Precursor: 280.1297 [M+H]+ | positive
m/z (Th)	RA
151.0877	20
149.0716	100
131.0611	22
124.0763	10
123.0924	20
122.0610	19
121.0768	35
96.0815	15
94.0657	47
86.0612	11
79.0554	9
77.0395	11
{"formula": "C13H17N3O4", "precursor_ion": "C13H18N3O4+", "groups": "carboxylic acid; amide; morpholine; pyrimidine", "smiles": "CC(C)c1ncncc1C(=O)N1CCOC(C(=O)O)C1", "instrument": "Bruker timsTOF Pro 2", "collision_energy": "40 eV", "ccs": "162.6"}
